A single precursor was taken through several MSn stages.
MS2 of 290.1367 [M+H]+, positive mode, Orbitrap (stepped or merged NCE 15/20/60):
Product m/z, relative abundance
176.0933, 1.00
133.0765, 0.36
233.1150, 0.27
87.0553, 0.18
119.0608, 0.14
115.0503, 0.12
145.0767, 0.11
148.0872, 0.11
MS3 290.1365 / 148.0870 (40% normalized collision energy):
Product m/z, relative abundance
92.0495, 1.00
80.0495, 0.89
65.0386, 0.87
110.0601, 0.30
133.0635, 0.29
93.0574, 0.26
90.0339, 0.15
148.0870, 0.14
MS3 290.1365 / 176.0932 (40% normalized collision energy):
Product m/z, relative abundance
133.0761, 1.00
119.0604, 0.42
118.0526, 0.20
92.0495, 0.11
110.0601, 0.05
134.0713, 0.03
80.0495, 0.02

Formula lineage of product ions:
C12H16N7O2+, minus C4H6N2O2 gives C8H10N5+
1. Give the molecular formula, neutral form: C12H15N7O2
2. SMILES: c1c(NC(=O)CNC(=O)CN)cccc1-c1nnnn1C
3. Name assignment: 2-amino-N-({[3-(1-methyl-1H-1,2,3,4-tetrazol-5-yl)phenyl]carbamoyl}methyl)acetamide
